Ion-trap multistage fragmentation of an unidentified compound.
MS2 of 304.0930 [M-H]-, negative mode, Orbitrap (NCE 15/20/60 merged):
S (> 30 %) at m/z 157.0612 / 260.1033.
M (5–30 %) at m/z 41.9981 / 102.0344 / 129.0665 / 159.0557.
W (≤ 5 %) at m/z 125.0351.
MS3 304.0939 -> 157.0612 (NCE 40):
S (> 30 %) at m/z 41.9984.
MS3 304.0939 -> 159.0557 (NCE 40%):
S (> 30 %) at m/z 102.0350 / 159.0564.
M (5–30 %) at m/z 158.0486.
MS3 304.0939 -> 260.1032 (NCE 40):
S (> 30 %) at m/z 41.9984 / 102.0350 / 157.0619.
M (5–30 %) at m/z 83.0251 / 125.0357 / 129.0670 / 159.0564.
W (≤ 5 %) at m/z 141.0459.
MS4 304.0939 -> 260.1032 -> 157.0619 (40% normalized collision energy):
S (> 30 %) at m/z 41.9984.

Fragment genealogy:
C14H14N3O5- -(C5H7NO4)-> C9H7N2O-
C14H14N3O5- -(CO2)-> C13H14N3O3-
Assigned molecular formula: C14H15N3O5
Canonical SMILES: COCCNC(=O)Cn1nc(C(=O)O)c2ccccc2c1=O
